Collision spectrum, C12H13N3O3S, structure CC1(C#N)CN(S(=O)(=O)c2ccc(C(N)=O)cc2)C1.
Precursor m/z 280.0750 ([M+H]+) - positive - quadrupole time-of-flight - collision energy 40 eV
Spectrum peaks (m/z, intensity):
# abundant [30-100%]
103.0180 [C7H3O+], 120.0446 [C7H6NO+], 132.0447
# less abundant [5-30%]
75.0226 [C6H3+], 92.0496 [C6H6N+], 121.0523 [C7H7NO+], 199.0884
